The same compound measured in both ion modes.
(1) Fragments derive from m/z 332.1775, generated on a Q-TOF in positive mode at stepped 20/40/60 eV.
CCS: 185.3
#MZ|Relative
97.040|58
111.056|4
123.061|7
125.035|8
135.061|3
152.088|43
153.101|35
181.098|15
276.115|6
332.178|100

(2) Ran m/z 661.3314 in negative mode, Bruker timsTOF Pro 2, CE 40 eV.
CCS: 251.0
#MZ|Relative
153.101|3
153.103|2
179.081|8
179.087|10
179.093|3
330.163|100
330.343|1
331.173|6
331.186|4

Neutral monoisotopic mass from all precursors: 331.1702 from 332.1775 as [M+H]+; 331.1693 from 661.3314 as [2M-H]-.
- Suggest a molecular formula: C18H22FN3O2
- Exercise: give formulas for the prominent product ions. from the [M+H]+ precursor, 181.098 C9H13N2O2+; 153.101 C8H13N2O+; 152.088 C9H11FN+; 125.035 C5H5N2O2+; 97.040 C4H5N2O+
- Deduced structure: CC(C)Cn1[nH]c(CC(=O)N2CCc3ccc(F)cc3C2)cc1=O
